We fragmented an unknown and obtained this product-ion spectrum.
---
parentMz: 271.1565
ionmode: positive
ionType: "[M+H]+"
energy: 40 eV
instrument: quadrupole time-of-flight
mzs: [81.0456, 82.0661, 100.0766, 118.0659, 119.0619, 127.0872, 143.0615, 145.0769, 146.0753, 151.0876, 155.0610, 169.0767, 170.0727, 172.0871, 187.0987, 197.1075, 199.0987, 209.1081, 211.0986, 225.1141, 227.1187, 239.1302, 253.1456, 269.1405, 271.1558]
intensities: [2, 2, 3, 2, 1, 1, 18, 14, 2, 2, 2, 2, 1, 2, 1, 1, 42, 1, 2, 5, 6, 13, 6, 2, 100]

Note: [M+H]+ assumed; M = 271.1565 - 1.0073 = 270.1492 Da.
Mass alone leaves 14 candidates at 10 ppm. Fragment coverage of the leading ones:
C15H18N4O +4.3 ppm, 97%
C11H23FO6 +5.0 ppm, 52%
C7H22N6O3S +6.7 ppm, 69%
C10H18F4N4 +9.1 ppm, 43%
C14H22O5 +9.3 ppm, 52%
No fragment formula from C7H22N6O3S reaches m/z 145.0769, yet C15H18N4O explains it as C9H9N2+.
Best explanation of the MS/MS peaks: C15H18N4O (+4.3 ppm, RDBE 9).
Fragment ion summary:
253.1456 C15H17N4+, loss of water (H2O)
239.1302 C14H15N4+, loss of CH4O
199.0987 C11H11N4+, loss of C4H8O
145.0769 C9H9N2+, loss of C6H10N2O
143.0615 C9H7N2+, loss of C6H12N2O
Matched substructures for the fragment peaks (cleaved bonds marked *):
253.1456 *CC1CCN(c2cc(Nc3ccccc3)ncn2)C1
239.1302 *C1CCN(c2cc(Nc3ccccc3)ncn2)C1
Taken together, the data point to {1-[6-(phenylamino)pyrimidin-4-yl]pyrrolidin-3-yl}methanol (C15H18N4O; c1ccccc1Nc1cc(N2CCC(CO)C2)ncn1).
